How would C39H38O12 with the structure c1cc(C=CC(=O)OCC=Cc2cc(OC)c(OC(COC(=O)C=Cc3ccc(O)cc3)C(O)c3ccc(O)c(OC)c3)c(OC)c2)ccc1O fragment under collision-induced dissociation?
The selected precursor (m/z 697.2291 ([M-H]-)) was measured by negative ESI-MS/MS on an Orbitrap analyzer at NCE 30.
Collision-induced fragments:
strong (>30%): 163.0401 145.0295
medium (5-30%): 162.0323 119.0501
weak (<5%): 193.0502
